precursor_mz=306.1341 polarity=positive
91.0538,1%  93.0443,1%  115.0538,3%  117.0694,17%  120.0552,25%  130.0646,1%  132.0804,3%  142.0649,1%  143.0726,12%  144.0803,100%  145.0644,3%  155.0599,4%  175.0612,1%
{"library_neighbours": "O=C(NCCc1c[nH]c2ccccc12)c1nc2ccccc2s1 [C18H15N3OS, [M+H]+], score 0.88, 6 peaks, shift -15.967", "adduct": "[M+H]+", "candidate_formulas": "C9H19N7O3S (-0.6 ppm), C9H16F5N5O (-2.2 ppm), C17H15N5O (-2.7 ppm), C9H17ClFN9 (-3.7 ppm), C14H24FNOS2 (-5.0 ppm); 15 CHNOPSFCl formulas within 5 ppm", "formula": "C17H15N5O", "groups": "amide, benzene ring, indole, imidazole", "smiles": "c1(C(=O)NCCc2c[nH]c3ccccc23)ccc2nccn2n1", "instrument": "Orbitrap ID-X", "collision_energy": "NCE 60"}
